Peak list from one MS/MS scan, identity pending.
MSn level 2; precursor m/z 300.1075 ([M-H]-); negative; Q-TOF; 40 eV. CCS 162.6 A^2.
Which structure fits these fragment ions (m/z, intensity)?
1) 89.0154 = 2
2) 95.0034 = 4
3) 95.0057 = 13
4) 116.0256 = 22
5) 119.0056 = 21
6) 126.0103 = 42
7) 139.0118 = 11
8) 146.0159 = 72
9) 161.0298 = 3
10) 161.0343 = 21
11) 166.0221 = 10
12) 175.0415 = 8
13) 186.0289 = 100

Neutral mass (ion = [M-H]-): 300.1075 + 1.0073 = 301.1148 Da.
Got 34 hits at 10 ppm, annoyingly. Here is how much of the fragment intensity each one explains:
C12H14F3N5O -0.9 ppm, 100%
C8H20ClN5O5 -1.7 ppm, 63%
C15H13F2N5 +2.9 ppm, 74%
C10H16FN7OS +8.9 ppm, 60%
C14H15N5O3 -9.0 ppm, 85%
Note: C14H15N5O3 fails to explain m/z 166.0221, but C12H14F3N5O accounts for it as C7H2F2N3-.
Formula C12H14F3N5O matches the most product ion signal (-0.9 ppm, 7 rings plus double bonds).
Subformula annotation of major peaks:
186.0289 C7H3F3N3-, loss of C5H10N2O
175.0415 C8H4FN4-, loss of C4H9F2NO
166.0221 C7H2F2N3-, loss of C5H11FN2O
146.0159 C7HFN3-, loss of C5H12F2N2O
116.0256 C6H2N3-, loss of C6H11F3N2O
Candidate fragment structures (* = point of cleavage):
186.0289 *c1nnc2ccc(C(F)(F)F)cn12
116.0256 *c1ccc2nnc(*)n2c1
The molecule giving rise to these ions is CC(C)NC(=O)NCc1nnc2ccc(C(F)(F)F)cn12 (C12H14F3N5O).
